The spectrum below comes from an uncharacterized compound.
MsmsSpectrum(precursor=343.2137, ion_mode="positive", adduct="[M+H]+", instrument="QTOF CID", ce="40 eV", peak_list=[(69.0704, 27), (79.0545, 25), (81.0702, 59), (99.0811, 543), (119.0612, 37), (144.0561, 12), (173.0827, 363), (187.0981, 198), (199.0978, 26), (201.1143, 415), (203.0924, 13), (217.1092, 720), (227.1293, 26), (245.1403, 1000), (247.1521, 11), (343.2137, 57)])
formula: C19H26N4O2
smiles: CC1(Cn2c(-c3ccccc3)nnc2N2CCCOCC2)CCCO1
